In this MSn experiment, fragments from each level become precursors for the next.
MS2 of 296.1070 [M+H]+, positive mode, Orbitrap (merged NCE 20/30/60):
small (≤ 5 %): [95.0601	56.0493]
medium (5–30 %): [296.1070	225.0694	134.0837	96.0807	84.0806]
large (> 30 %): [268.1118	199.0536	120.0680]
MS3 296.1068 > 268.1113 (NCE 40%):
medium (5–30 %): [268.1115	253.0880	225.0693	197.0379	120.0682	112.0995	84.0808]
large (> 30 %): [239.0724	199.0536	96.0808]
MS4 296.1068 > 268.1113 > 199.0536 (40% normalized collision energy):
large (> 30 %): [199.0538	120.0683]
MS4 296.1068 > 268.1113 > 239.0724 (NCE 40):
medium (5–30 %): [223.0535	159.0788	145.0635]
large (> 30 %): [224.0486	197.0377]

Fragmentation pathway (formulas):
C13H18N3O3S+ -(CO)-> C12H18N3O2S+ -(C4H7N)-> C8H11N2O2S+
C13H18N3O3S+ -(CO)-> C12H18N3O2S+ -(C2H5)-> C10H13N3O2S+
Question: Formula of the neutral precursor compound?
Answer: C13H17N3O3S
Question: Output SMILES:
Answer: CS(=O)(=O)c1ccc(N2CCN(C3CC3)C(=O)C2)nc1
Question: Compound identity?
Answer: 1-cyclopropyl-4-(5-methanesulfonylpyridin-2-yl)piperazin-2-one
